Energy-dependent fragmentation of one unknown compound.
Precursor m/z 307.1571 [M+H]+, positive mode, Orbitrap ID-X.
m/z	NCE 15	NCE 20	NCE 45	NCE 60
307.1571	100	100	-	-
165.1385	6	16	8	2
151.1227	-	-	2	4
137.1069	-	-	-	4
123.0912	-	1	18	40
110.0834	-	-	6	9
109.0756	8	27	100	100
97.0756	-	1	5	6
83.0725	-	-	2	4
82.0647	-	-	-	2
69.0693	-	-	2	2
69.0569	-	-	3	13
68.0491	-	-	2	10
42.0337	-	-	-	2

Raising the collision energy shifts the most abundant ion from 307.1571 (C17H24ClN2O+) to 109.0756 (C6H9N2+).
{"fragments": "165.1385 C10H17N2+, 123.0912 C7H11N2+, 109.0756 C6H9N2+", "formula": "C17H23ClN2O", "smiles": "Cc1ccc(OCCCCCc2c(C)n[nH]c2C)c(Cl)c1"}
